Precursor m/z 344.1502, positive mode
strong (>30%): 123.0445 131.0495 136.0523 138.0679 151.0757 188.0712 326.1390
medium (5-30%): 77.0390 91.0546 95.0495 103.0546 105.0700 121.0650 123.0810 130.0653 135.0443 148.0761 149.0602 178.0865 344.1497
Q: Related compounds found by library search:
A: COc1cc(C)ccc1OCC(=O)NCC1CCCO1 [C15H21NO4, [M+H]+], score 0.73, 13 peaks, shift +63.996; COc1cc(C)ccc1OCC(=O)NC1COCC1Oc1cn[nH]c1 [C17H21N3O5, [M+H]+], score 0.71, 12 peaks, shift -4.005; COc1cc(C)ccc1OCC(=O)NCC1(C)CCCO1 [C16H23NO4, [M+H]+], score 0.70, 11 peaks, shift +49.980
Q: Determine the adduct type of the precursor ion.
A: [M+H]+
Q: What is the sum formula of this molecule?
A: C19H21NO5
Q: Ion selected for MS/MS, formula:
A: C19H22NO5+
Q: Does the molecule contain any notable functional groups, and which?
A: carboxylic acid, amide, methoxy, benzene ring
Q: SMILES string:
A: C(Oc1ccc(C)cc1OC)C(=O)NCCc1ccc(C(=O)O)cc1
Q: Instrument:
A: Bruker timsTOF Pro 2
Q: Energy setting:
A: stepped 20/40/60 eV
Q: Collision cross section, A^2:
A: 178.2
